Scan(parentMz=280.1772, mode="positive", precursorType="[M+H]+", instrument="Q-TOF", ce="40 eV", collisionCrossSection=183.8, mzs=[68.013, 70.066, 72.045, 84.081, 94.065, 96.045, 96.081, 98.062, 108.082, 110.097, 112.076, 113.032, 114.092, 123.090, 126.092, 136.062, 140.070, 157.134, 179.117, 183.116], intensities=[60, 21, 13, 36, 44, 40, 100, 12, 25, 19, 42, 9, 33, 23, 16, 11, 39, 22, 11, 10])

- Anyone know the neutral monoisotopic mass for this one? 279.1695
- m/z 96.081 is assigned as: C6H10N+
- What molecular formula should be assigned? C13H21N5O2
- How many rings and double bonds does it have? 6
- Substructures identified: amide; tertiary amine; piperidine; morpholine
- Compound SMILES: CCn1nncc1C(=O)N1CCOC2CCN(C)CC21
